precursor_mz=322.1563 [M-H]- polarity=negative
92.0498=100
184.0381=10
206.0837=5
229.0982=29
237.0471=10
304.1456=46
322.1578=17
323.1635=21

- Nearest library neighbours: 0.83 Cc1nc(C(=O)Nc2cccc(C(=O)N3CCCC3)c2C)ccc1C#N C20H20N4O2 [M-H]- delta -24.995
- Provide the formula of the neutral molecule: C19H21N3O2
- Main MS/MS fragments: 304.1456 C19H18N3O-, 229.0982 C13H13N2O2-, 92.0498 C6H6N-
- Elucidated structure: Cc1cc(C(=O)Nc2cccc(C(=O)N3CCCC3)c2C)ccn1
- Instrument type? Bruker timsTOF Pro 2
- CE: 40 eV
- CCS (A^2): 203.6
